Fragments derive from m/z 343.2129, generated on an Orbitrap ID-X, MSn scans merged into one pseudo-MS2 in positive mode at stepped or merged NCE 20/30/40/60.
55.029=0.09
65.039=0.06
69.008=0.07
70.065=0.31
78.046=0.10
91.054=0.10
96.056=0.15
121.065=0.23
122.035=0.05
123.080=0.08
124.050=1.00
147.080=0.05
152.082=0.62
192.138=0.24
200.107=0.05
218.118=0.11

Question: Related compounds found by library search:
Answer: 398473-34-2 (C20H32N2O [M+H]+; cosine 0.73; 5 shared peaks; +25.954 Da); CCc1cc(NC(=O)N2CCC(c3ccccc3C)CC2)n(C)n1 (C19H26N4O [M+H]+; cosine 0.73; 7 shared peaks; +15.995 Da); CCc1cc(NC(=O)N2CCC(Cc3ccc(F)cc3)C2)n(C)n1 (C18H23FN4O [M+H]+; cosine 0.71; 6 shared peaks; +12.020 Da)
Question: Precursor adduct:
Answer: [M+H]+
Question: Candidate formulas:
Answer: C19H26N4O2 (+0.1 ppm), C15H31FO7 (+0.7 ppm), C12H26N10S (-1.9 ppm), C18H30O6 (+4.0 ppm), C16H32F2O3S (+4.7 ppm); 18 CHNOPSFCl formulas within 5 ppm
Question: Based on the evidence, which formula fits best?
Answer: C19H26N4O2
Question: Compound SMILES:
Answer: CCc1cc(NC(=O)N2CCCC2Cc2cccc(OC)c2)n(C)n1
